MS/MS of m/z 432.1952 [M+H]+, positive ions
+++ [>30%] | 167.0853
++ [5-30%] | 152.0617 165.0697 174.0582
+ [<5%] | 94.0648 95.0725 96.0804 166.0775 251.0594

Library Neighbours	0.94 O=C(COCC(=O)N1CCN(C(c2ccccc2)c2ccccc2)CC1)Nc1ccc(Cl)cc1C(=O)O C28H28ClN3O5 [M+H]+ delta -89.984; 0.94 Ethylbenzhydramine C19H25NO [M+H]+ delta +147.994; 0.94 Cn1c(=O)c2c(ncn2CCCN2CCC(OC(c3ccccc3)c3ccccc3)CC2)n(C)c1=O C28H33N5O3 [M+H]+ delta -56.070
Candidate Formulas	C22H29N3O4S (+0.1 ppm), C15H26FN9O3S (+3.7 ppm), C13H30ClN7O7 (-3.7 ppm); 67 CHNOPSFCl formulas within 5 ppm
Formula	C22H29N3O4S
Rdbe	10
Smiles	COC1(CNC(=O)NC(c2ccccc2)c2ccccc2)CCN(S(C)(=O)=O)CC1
Instrument	Orbitrap ID-X
Collision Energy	60% (normalized)
